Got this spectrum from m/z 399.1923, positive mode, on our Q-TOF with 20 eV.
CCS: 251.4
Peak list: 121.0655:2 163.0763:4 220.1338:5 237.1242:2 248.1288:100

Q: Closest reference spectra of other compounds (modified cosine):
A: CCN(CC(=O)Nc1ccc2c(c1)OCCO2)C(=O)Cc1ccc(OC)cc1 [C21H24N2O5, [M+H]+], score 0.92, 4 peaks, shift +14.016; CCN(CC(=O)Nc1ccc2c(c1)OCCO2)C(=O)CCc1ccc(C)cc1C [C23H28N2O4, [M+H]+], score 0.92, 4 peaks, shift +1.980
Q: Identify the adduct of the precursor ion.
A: [M+H]+
Q: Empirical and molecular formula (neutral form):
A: C22H26N2O5
Q: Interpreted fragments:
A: 248.1288 C14H18NO3+; 220.1338 C13H18NO2+; 163.0763 C10H11O2+
Q: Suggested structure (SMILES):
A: CCN(CC(=O)Nc1ccc2c(c1)OCCO2)C(=O)CCc1ccccc1OC
